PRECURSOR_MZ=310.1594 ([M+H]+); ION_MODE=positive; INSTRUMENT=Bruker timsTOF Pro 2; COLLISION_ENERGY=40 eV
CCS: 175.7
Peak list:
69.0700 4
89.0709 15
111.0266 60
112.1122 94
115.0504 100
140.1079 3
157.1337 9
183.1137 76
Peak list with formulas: 183.1137 C9H15N2O2+, 115.0504 C4H7N2O2+, 112.1122 C7H14N+, 111.0266 C6H7S+, 89.0709 C3H9N2O+
Assigned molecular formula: C15H23N3O2S
What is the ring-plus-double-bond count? 6
Functional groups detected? amide, imide, tertiary amine, urea, thiophene
Putative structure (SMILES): CN(CC(=O)NC(=O)NCCc1cccs1)C1CCCC1
